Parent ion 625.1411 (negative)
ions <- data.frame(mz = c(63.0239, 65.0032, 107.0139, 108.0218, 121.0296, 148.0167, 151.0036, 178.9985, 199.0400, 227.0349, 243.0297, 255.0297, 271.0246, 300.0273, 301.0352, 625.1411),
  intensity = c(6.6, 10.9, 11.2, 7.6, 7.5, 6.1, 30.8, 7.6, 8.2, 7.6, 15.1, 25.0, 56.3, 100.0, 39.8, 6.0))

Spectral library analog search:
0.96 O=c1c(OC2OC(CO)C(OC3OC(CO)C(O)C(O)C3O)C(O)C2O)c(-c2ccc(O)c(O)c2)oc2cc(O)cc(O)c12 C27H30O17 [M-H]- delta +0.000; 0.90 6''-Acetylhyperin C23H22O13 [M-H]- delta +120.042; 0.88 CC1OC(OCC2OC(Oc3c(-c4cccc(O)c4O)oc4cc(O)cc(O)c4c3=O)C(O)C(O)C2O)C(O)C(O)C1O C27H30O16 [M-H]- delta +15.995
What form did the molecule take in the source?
[M-H]-
What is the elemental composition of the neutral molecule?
C27H30O17
What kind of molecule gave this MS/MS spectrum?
Flavonoids
Inferred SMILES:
O=c1c(OC2OC(COC3OC(CO)C(O)C(O)C3O)C(O)C(O)C2O)c(-c2ccc(O)c(O)c2)oc2cc(O)cc(O)c12
What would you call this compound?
Quercetin 3-gentiobioside
Which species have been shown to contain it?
Vicia faba, Vachellia tortilis and others
Instrument:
Orbitrap ID-X, MSn scans merged into one pseudo-MS2
Which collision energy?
NCE 20/40/45/60 merged
